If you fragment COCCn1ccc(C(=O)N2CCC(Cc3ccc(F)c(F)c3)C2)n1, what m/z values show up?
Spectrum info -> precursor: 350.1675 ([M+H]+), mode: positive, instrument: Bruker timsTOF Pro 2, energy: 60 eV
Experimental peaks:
strong (>30%):
95.025,153.067 [C7H9N2O2+]
medium (5-30%):
93.045 [C5H5N2+],109.040,121.041
weak (<5%):
127.036 [C7H5F2+]
Collision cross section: 180.3
